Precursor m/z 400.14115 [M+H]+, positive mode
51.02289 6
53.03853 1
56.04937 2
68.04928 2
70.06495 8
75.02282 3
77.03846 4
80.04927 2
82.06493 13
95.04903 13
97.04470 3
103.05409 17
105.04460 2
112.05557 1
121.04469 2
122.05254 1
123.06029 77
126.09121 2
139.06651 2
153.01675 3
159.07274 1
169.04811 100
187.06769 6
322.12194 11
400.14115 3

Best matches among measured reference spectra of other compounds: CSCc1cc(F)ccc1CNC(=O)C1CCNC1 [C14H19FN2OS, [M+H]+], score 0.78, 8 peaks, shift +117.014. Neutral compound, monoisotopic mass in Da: 399.1341. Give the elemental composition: C17H20F3N5OS. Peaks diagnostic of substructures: 77.03846 = phenyl, 70.06495 = pyrrolinium (proline/pyrrolidine immonium). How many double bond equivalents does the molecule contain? 9. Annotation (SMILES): CSCc1cc(F)ccc1CNC(=O)c1nnn(C2CCNC2)c1C(F)F. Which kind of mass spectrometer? Orbitrap ID-X, MSn scans merged into one pseudo-MS2. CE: stepped or merged NCE 20/30/40/60.
